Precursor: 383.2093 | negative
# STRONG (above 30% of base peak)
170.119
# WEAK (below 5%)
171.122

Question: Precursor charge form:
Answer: [M-H]-
Question: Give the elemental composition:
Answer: C21H28N4O3
Question: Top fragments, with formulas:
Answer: 170.119 C9H16NO2-
Question: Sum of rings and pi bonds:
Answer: 10
Question: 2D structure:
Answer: CC(NC(=O)NCc1nc2ccccc2n1C1CC1)C1CC(C(=O)O)C1(C)C
Question: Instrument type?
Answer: Bruker timsTOF Pro 2
Question: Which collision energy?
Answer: 40 eV
Question: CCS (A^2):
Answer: 195.4
